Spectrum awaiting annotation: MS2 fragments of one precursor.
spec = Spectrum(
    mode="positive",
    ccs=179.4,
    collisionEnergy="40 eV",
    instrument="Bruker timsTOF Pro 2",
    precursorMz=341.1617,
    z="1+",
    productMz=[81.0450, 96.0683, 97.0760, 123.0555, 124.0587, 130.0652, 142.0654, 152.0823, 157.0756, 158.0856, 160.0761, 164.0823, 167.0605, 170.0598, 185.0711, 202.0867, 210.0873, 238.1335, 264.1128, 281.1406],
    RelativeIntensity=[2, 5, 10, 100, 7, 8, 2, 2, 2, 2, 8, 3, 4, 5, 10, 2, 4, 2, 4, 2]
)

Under [M+H]+, neutral M equals 341.1617 - 1.0073 = 340.1544 Da.
Exam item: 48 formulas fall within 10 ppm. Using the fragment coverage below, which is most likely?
C11H20N10OS +0.6 ppm, 94%
C18H20N4O3 +2.6 ppm, 100%
C13H18F2N8O -8.1 ppm, 98%
We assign C18H20N4O3, which fits the MS/MS peaks best (+2.6 ppm; RDBE = 11).
Explained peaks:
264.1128 C16H14N3O+, loss of C2H7NO2
210.0873 C9H12N3O3+, loss of C9H9N
185.0711 C11H9N2O+, loss of C7H12N2O2
170.0598 C11H8NO+, loss of C7H13N3O2
160.0761 C10H10NO+, loss of C8H11N3O2
130.0652 C9H8N+, loss of C9H13N3O3; indolylmethyl (quinolinium)
123.0555 C6H7N2O+, loss of C12H14N2O2
97.0760 C5H9N2+, loss of C13H12N2O3
96.0683 C5H8N2+, loss of C13H13N2O3
Fragment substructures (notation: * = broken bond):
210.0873 *C(NC(=O)c1cc(C)nn1C)C(=O)OC
170.0598 *C(=O)C(*)Cc1c[nH]c2ccccc12
130.0652 *Cc1c[nH]c2ccccc12
123.0555 *C(=O)c1cc(C)nn1C
The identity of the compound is COC(=O)C(Cc1c[nH]c2ccccc12)NC(=O)c1cc(C)nn1C, formula C18H20N4O3.
